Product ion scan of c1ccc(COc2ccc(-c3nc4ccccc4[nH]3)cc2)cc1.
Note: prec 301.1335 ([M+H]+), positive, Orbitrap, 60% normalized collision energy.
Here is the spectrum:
91.054:253
181.076:64
182.084:1000
210.079:301
